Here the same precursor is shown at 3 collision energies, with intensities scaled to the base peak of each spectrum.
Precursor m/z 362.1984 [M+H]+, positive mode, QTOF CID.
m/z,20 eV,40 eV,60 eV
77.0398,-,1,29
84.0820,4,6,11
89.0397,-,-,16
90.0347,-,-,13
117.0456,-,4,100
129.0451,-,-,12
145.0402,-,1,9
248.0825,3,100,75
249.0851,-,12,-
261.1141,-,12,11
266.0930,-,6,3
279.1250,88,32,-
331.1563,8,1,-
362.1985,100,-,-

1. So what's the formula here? C21H23N5O
2. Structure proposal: CN(C(=O)c1nc(-c2ccccc2)n(-c2ccccc2)n1)C1CCNCC1
